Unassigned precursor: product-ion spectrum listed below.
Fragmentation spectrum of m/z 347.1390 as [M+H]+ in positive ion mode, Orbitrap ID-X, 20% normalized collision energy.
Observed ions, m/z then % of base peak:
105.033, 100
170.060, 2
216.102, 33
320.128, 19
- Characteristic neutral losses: CHN (hydrogen cyanide) to 320.128
- Chemical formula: C21H18N2O3
- Proposed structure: CCOC(=O)CC1(C#N)c2ccccc2C=CN1C(=O)c1ccccc1
- Name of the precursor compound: ethyl(2-benzoyl-1-cyano-1,2-dihydro-1-isoquinolinyl)acetate
